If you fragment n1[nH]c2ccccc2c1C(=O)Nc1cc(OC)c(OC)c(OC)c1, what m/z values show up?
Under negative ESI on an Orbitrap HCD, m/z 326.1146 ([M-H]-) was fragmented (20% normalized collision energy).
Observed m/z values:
> m=117.045 h=4 C7H5N2-
> m=296.067 h=5 C15H10N3O4-
> m=311.090 h=32 C16H13N3O4-
> m=326.113 h=100 C17H16N3O4-
